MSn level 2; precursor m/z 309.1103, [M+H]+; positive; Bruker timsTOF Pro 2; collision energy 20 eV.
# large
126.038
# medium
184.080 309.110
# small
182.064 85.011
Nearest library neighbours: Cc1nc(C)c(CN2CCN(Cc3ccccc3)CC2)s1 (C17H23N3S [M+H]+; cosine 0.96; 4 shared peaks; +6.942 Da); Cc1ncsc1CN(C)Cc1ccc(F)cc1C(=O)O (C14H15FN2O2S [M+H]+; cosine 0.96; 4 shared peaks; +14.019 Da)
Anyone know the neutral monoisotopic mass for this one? 308.1017
Which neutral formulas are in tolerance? C14H16F4O3 (-1.7 ppm), C15H20N2OS2 (+4.3 ppm), C10H13ClN10 (+5.5 ppm); 57 CHNOPSFCl formulas within 10 ppm
MolecularFormula: C15H20N2OS2
2D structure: n1c(C)sc(CN2CC(CO)C(c3ccsc3)C2)c1C
